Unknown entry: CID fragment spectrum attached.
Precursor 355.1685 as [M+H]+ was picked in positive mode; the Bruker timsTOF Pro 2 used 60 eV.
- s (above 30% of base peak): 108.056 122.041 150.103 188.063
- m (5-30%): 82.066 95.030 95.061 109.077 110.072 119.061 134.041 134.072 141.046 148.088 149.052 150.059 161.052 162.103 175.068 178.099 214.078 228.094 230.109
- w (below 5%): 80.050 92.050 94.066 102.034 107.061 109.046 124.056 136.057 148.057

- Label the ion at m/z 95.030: C6H4F+
- Top-ranked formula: C18H19FN6O
- Anyone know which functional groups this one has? lactam; benzene ring; pyrazole; aryl fluoride
- In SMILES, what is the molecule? Cn1cc(N2CCCC(Nc3cnn(-c4ccccc4F)c3)C2=O)cn1
- What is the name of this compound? 3-{[1-(2-fluorophenyl)-1H-pyrazol-4-yl]amino}-1-(1-methyl-1H-pyrazol-4-yl)piperidin-2-one
